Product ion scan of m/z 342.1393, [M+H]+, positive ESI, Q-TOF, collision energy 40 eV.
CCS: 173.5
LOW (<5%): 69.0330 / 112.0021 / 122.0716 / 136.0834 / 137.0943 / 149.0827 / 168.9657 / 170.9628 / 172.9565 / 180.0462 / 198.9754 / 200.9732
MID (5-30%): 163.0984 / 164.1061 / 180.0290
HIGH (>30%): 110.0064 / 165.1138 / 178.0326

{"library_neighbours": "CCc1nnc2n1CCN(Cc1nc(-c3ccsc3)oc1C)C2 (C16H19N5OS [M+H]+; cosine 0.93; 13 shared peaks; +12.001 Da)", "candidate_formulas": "C12H22F2N3O4P (+1.2 ppm), C15H24N3O2PS (-1.9 ppm), C18H25Cl2NO (+2.1 ppm), C22H16FN3 (-2.4 ppm), C17H19N5OS (+2.9 ppm); 56 CHNOPSFCl formulas within 10 ppm", "formula": "C17H19N5OS", "precursor_ion": "C17H20N5OS+", "fragments": "178.0326 C9H8NOS+; 165.1138 C8H13N4+; 163.0984 C8H11N4+; 149.0827 C7H9N4+; 122.0716 C6H8N3+", "smiles": "Cc1oc(-c2ccsc2)nc1CN1CCn2c(nnc2C2CC2)C1"}
